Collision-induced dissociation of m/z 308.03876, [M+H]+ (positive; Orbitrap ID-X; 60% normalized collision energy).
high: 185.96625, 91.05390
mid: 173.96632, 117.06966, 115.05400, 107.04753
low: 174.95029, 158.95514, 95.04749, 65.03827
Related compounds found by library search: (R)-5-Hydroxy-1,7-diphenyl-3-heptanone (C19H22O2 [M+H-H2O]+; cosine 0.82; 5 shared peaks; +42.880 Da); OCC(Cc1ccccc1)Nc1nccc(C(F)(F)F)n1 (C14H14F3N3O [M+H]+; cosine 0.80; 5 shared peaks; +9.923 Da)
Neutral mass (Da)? 307.0320
Composition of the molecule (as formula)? C13H14BrN3O
Assign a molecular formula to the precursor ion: C13H15BrN3O+
Main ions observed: 185.96625 C5H5BrN3+, 173.96632 C4H5BrN3+, 158.95514 C4H4BrN2+, 117.06966 C9H9+, 115.05400 C9H7+, 107.04753 C5H5N3+, 91.05390 C7H7+
Predicted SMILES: c1(Br)cnc(NCC(O)Cc2ccccc2)nc1
